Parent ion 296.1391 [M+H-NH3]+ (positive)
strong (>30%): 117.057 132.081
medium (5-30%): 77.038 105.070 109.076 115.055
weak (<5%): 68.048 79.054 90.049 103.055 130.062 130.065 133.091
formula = C17H20N4O2
fragments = 133.091 C9H11N+, 132.081 C9H10N+, 117.057 C8H7N+, 115.055 C9H7+, 109.076 C6H9N2+, 105.070 C8H9+, 103.055 C8H7+, 77.038 C6H5+
diagnostic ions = 77.038 = phenyl
smiles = Cc1n[nH]c(C)c1CC(=O)N1CCc2ccccc2C1C(N)=O
instrument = Bruker timsTOF Pro 2
collision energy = 60 eV
ccs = 165.8
